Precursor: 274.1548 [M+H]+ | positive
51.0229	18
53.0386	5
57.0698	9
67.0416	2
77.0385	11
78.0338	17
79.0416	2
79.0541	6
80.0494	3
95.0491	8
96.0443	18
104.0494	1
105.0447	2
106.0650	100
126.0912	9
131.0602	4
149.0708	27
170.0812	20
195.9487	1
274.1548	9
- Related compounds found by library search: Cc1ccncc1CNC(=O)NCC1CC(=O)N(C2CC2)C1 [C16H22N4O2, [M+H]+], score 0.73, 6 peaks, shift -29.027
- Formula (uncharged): C15H19N3O2
- Annotated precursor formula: C15H20N3O2+
- Which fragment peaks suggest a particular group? 57.0698 = butyl cation
- Enter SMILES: CCc1cccnc1NC(=O)c1cc(C(C)(C)C)on1
- MS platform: Orbitrap ID-X, MSn scans merged into one pseudo-MS2
- CE: merged NCE 20/40/45/60
